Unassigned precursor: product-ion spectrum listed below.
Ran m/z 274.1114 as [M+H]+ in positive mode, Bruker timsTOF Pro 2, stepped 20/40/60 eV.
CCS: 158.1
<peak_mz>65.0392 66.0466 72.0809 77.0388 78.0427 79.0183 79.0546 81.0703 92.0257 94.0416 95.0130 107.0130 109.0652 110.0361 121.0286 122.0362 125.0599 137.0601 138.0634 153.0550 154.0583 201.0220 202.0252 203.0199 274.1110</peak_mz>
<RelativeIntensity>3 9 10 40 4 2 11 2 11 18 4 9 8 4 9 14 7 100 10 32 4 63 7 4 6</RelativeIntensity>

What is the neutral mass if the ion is [M+H]+? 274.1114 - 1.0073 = 273.1041 Da.
Note: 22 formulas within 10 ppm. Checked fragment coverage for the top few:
C11H17FN3O2P -0.4 ppm, 69%
C10H13F2N5O2 +1.4 ppm, 84%
C12H19NO4S +2.4 ppm, 92%
Fragment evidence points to C12H19NO4S; deviation +2.4 ppm, 4 rings plus double bonds.
Product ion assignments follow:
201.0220 C8H9O4S+, loss of diethylamine (C4H11N)
137.0601 C8H9O2+, loss of C4H11NO2S
122.0362 C7H6O2+, loss of C5H14NO2S
121.0286 C7H5O2+, loss of C5H15NO2S
94.0416 C6H6O+, loss of C6H14NO3S
92.0257 C6H4O+, loss of C6H16NO3S
79.0546 C6H7+, loss of C6H13NO4S
77.0388 C6H5+, loss of C6H15NO4S; phenyl
72.0809 C4H10N+, loss of C8H10O4S
Fragments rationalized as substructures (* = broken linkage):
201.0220 *S(=O)(=O)c1ccc(OC)c(OC)c1
137.0601 *c1ccc(OC)c(OC)c1
72.0809 *N(CC)CC
Top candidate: N,N-diethyl-3,4-dimethoxybenzene-1-sulfonamide, C12H19NO4S, SMILES CCN(CC)S(=O)(=O)c1ccc(OC)c(OC)c1
